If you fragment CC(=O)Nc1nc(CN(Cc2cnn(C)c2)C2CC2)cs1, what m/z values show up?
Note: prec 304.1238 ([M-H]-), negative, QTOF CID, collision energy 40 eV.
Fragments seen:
155.029 3 (C6H7N2OS-) / 154.019 10 / 134.072 8 (C7H8N3-) / 113.020 6 / 112.012 3 (C4H4N2S-) / 83.025 100
CCS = 172.9
